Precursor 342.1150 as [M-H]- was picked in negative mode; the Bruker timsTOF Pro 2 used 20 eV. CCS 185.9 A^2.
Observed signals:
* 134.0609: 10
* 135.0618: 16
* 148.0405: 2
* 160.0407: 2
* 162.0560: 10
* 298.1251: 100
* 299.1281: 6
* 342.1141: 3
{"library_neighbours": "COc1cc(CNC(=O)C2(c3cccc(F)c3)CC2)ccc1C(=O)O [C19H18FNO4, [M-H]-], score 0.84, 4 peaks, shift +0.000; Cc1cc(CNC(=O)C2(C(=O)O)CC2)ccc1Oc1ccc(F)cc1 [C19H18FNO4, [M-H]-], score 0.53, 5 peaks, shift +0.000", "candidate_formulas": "C19H18FNO4 (+0.8 ppm), C12H24ClFN3O3P (-1.5 ppm), C9H20Cl2FN9 (+5.8 ppm), C8H19F5N5O2P (+7.6 ppm), C13H27Cl2N3OS (-8.5 ppm); 65 CHNOPSFCl formulas within 10 ppm", "formula": "C19H18FNO4", "smiles": "C1CC1(C(=O)NCc1ccc(C(=O)O)c(OC)c1)c1ccc(F)cc1"}
